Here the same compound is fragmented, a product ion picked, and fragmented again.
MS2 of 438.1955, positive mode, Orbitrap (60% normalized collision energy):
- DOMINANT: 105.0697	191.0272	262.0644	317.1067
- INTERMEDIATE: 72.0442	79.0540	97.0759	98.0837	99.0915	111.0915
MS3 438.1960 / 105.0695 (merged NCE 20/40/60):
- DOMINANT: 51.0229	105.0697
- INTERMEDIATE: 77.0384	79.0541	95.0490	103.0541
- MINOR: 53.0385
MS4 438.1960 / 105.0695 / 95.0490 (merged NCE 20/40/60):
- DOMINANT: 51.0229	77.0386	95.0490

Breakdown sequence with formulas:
C23H28N5O2S+, minus C15H19N5O2S gives C8H9+
Question: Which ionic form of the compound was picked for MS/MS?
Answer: [M+H]+
Question: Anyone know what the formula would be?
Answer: C23H27N5O2S
Question: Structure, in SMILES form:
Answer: CC(NC(=O)Cn1nc(C(=O)N2CCN(C)CC2)cc1-c1cccs1)c1ccccc1
